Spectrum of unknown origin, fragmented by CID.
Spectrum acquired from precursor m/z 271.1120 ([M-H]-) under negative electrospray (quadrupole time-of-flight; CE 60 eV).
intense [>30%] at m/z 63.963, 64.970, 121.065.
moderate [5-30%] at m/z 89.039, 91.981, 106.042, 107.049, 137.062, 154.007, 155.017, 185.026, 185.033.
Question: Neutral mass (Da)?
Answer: 272.1195
Question: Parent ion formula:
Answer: C12H19N2O3S-
Question: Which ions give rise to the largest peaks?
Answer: 185.026 C8H9O3S-; 121.065 C8H9O-; 107.049 C7H7O-; 106.042 C7H6O-; 91.981 CH2NO2S-; 89.039 C7H5-; 64.970 HO2S-; 63.963 O2S-
Question: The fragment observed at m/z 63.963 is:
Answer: O2S-
Question: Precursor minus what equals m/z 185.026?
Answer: C4H10N2
Question: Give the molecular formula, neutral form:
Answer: C12H20N2O3S
Question: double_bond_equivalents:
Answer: 4
Question: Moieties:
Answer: methoxy; primary amine; sulfonamide; benzene ring
Question: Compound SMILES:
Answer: COCc1cccc(S(=O)(=O)NCC(C)(C)N)c1
